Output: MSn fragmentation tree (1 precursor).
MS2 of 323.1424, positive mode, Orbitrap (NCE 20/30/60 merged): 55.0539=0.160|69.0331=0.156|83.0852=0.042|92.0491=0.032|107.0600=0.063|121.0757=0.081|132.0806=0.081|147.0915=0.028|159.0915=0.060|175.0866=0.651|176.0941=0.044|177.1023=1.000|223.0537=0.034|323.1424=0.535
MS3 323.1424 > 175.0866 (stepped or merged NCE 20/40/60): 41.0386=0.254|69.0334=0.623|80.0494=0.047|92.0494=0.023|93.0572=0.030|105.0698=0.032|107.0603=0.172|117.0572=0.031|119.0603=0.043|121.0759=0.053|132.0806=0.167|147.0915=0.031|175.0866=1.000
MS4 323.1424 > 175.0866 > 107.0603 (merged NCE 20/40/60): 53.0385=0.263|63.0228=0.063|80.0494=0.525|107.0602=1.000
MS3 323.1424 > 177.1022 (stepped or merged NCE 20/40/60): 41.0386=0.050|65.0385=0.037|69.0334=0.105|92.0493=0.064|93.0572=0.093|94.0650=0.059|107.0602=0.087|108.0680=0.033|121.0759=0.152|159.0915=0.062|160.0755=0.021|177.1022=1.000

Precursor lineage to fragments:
C16H23N2O3S+ -(C6H12O2S)-> C10H11N2O+ -(C4H4O)-> C6H7N2+
C16H23N2O3S+ -(C6H10O2S)-> C10H13N2O+
1. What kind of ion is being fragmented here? [M+H]+
2. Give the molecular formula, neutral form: C16H22N2O3S
3. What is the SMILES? O=C1CCCN1c1ccc(NS(=O)(=O)C2CCCCC2)cc1
4. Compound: N-[4-(2-oxopyrrolidin-1-yl)phenyl]cyclohexanesulfonamide
